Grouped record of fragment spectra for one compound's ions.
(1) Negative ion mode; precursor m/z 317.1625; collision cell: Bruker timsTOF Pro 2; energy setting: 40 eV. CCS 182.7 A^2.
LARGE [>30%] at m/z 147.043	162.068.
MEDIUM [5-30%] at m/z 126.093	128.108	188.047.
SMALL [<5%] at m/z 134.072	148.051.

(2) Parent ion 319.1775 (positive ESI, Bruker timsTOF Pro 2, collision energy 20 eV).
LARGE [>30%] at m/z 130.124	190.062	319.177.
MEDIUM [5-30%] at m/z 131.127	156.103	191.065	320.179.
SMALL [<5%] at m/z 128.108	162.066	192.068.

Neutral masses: 318.1698 from 317.1625 as [M-H]-; 318.1702 from 319.1775 as [M+H]+.
Formula	C16H22N4O3
Fragments	from the [M-H]- precursor, 188.047 C9H6N3O2-; 162.068 C8H8N3O-; 128.108 C7H14NO-; 126.093 C7H12NO-
Smiles	C(C1CCCO1)N(CC)C(=O)Nc1cc(-c2ccco2)nn1C
Name	3-ethyl-1-[3-(furan-2-yl)-1-methyl-1H-pyrazol-5-yl]-3-[(oxolan-2-yl)methyl]urea
